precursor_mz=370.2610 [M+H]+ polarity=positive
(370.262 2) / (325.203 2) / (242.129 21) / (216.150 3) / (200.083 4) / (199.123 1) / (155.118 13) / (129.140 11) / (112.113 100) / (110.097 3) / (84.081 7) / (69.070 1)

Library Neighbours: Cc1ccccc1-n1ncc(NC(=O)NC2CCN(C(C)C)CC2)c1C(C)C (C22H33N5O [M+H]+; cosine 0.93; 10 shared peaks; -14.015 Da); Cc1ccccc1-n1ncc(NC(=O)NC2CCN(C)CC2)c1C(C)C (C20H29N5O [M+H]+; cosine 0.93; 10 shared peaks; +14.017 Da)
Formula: C21H31N5O
Precursor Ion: C21H32N5O+
Smiles: CCN1CCC(NC(=O)Nc2cnn(-c3ccccc3C)c2C(C)C)CC1
Instrument: Bruker timsTOF Pro 2
Collision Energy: 40 eV
Ccs: 196.7
